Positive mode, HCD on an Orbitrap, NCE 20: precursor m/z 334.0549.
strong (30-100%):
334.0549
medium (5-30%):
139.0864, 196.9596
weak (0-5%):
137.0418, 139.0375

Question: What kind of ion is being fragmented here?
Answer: [M+H]+
Question: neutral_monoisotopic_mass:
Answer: 333.0477
Question: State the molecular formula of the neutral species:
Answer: C15H16BrN3O
Question: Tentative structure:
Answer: Cc1c(Br)cccc1C(=O)N1CC(Cn2ccnc2)C1
